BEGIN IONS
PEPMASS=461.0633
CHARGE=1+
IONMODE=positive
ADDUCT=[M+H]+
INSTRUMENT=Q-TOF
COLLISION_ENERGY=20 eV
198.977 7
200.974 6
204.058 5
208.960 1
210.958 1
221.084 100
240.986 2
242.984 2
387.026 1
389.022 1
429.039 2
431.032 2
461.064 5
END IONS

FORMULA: C20H18BrFN4O3
GROUPS: ester; amide; methoxy; benzene ring; aryl fluoride; aryl bromide
SMILES: COC(=O)CC(NC(=O)c1nc(C)n(-c2ccc(F)cc2)n1)c1ccc(Br)cc1
